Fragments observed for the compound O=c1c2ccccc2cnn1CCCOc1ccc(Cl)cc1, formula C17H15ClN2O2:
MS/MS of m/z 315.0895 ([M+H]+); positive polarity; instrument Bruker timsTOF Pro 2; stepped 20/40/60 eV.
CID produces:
data <- data.frame(mz = c(187.0875, 159.0561, 132.0449, 104.0497, 77.0387, 130.0310, 147.0558, 315.0897, 129.0451, 102.0342, 104.0260),
  intensity = c(1.000, 0.877, 0.354, 0.136, 0.071, 0.053, 0.046, 0.040, 0.032, 0.028, 0.021))
